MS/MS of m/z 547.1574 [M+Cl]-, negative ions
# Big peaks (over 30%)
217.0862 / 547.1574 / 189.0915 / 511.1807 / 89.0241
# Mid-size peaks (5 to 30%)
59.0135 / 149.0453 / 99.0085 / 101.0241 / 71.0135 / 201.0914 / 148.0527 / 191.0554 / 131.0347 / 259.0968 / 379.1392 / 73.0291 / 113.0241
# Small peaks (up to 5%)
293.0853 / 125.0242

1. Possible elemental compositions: C19H32ClF2N6O4P (+0.1 ppm), C24H32O12 (-2.7 ppm), C16H33ClF4N8S2 (-2.8 ppm); 206 CHNOPSFCl formulas within 5 ppm
2. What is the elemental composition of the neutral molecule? C24H32O12
3. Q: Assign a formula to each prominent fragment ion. 511.1807 C24H31O12-, 217.0862 C13H13O3-, 189.0915 C12H13O2-, 149.0453 C5H9O5-, 101.0241 C4H5O3-, 99.0085 C4H3O3-, 89.0241 C3H5O3-, 59.0135 C2H3O2-
4. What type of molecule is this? Carbohydrates and carbohydrate conjugates
5. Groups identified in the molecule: ketone; alcohol; glycoside; benzene ring
6. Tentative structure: C=C(COC1OC(COC2OCC(O)(CO)C2O)C(O)C(O)C1O)C1Cc2cc(C(C)=O)ccc2O1
7. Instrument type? Orbitrap ID-X
8. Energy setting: stepped or merged NCE 20/30/60
